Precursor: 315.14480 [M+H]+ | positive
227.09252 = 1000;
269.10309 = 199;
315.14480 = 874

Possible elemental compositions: C16H18N4O3 (-1.2 ppm), C11H27ClN4S2 (+3.0 ppm), C16H21ClF2N2 (+4.4 ppm), C13H19FN4O4 (-4.8 ppm); 22 CHNOPSFCl formulas within 5 ppm
Candidate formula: C16H18N4O3
Formula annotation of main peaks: 269.10309 C14H13N4O2+, 227.09252 C12H11N4O+
Identify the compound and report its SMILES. CCOC(=O)CCc1c(C)[nH]n(-c2nc3ccccc3[nH]2)c1=O
Which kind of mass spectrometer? Orbitrap ID-X
Energy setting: NCE 20
